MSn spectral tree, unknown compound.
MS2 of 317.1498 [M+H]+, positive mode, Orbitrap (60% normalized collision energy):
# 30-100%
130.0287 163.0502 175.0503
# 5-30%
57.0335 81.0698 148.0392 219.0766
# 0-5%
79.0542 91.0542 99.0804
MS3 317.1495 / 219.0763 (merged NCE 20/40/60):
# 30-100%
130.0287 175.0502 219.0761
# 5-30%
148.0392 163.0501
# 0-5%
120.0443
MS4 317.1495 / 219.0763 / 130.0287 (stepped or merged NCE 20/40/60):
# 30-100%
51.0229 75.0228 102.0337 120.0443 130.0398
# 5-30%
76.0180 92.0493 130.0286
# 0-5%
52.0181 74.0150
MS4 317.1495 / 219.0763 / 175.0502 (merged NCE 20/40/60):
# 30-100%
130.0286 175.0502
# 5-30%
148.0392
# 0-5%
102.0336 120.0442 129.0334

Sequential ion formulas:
C17H21N2O4+, minus C6H10O gives C11H11N2O3+, minus C2H4O gives C9H7N2O2+
What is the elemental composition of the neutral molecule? C17H20N2O4
Annotated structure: O=c1[nH]n(CC2COC3(CCCCC3)O2)c(=O)c2ccccc12
